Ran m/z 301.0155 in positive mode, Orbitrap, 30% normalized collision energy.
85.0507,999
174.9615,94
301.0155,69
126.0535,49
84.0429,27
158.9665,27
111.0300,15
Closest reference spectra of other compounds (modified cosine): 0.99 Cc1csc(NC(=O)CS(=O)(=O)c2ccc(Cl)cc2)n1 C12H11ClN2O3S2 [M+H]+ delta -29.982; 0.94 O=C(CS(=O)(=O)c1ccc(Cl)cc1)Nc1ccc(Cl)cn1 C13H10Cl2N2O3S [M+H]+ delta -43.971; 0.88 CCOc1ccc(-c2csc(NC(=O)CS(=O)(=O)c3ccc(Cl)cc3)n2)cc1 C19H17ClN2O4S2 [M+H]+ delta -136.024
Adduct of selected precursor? [M+H]+
Identify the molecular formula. C10H9ClN4O3S
Canonical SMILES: O=C(CS(=O)(=O)c1ccc(Cl)cc1)Nc1ncn[nH]1
